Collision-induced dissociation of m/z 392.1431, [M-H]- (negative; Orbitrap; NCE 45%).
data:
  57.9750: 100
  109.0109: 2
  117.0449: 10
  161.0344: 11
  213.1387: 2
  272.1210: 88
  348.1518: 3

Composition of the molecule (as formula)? C22H23N3O2S
Q: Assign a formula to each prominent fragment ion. 348.1518 C21H22N3S-; 117.0449 C7H5N2-; 57.9750 CNS-
Can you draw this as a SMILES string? Cc1cccc(NC2=NC(=S)N(c3cccc(C(=O)O)c3)C23CCCCC3)c1
